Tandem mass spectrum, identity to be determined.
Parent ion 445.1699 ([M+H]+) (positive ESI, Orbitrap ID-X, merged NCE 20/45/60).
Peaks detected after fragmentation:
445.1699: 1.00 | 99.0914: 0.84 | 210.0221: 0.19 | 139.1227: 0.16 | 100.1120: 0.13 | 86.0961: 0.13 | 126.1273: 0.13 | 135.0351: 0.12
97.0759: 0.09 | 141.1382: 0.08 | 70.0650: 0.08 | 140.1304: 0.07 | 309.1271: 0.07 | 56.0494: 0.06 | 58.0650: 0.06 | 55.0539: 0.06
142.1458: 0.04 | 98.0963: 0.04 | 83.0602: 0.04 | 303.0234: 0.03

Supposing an [M+H]+ ion, M works out to 445.1699 - 1.0073 = 444.1626 Da.
5 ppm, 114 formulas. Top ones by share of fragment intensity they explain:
C14H29FN6O5S2 +0.3 ppm, 94%
C17H26ClFN8OS +0.8 ppm, 99%
C16H26FN8O2PS +1.2 ppm, 99%
C22H25FN4O3S -1.2 ppm, 99%
Tied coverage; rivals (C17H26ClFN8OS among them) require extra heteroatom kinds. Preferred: C22H25FN4O3S, -1.2 ppm, RDBE 12.
Top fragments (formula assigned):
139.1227 C8H15N2+, loss of C14H11FN2O3S
126.1273 C8H16N+, loss of C14H10FN3O3S
100.1120 C6H14N+, loss of C16H12FN3O3S
99.0914 C5H11N2+, loss of C17H15FN2O3S
86.0961 C5H12N+, loss of C17H14FN3O3S
Fragmentation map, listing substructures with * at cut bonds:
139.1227 *N1CCN(CCCC)CC1
126.1273 *CCN(CC*)CCCC
99.0914 *CN1CCN(*)CC1
Hit: 1-BUTYL-4-{2-[3-(4-FLUOROPHENYL)-1,2,4-OXADIAZOL-5-YL]BENZENESULFONYL}PIPERAZINE, C22H25FN4O3S, CCCCN1CCN(S(=O)(=O)c2ccccc2-c2nc(-c3ccc(F)cc3)no2)CC1
